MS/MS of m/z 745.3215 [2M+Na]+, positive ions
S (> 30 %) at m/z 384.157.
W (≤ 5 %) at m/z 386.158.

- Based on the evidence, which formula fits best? C23H23NO3
- Major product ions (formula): 384.157 C23H23NNaO3+
- Which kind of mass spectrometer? Bruker timsTOF Pro 2
- Which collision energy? 20 eV
- Collision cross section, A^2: 281.9
